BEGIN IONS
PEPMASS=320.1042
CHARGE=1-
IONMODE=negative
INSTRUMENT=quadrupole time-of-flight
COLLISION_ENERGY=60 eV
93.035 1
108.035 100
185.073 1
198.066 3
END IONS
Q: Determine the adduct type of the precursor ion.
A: [M-H]-
Q: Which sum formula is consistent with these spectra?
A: C18H15N3O3
Q: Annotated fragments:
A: 108.035 C5H4N2O-
Q: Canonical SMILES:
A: Cc1ccc(C(=O)Nc2ccc(Oc3ccccc3)nc2)c(=O)[nH]1
